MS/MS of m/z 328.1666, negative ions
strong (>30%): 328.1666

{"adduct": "[M-H]-", "formula": "C18H23N3O3", "instrument": "Orbitrap ID-X", "collision_energy": "20% (normalized)"}
